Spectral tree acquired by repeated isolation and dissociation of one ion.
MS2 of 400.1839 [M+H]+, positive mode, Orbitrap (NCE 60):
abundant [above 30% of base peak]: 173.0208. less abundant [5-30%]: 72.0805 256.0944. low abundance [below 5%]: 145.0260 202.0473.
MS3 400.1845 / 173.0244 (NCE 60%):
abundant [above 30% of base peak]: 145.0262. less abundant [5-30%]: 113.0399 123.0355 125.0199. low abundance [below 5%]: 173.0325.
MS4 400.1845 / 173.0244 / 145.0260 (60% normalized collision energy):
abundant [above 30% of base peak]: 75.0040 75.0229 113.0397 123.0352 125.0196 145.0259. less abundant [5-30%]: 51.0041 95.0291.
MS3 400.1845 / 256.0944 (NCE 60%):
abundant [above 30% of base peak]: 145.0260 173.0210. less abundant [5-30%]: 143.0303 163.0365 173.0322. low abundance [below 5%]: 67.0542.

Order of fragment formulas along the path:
C19H25F3N3O3+, minus C6H12N2O2 gives C13H13F3NO+
Question: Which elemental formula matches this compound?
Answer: C19H24F3N3O3
Question: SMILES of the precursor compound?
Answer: CC(C)N(CC(N)=O)C(=O)C1CCN(C(=O)c2ccc(C(F)(F)F)cc2)CC1
